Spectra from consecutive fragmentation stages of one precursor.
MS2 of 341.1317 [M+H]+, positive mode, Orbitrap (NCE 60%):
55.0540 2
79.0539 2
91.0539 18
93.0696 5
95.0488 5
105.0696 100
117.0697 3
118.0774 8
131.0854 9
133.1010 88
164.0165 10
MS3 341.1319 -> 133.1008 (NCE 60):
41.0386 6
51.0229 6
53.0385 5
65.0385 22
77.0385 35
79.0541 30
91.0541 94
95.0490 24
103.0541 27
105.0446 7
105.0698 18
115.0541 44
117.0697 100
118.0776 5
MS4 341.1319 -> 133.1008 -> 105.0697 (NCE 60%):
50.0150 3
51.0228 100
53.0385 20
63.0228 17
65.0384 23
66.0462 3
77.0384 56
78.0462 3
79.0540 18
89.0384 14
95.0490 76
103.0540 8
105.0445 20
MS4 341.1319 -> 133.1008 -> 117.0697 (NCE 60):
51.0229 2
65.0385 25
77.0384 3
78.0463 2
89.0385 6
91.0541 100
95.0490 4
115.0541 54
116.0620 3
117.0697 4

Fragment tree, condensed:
C19H21N2O2S+ -(C9H8N2O2S)-> C10H13+ -(C2H4)-> C8H9+
C19H21N2O2S+ -(C9H8N2O2S)-> C10H13+ -(CH4)-> C9H9+
Q: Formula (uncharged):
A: C19H20N2O2S
Q: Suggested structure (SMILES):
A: CC(C)c1ccc(CNC(=O)CSc2nc3ccccc3o2)cc1
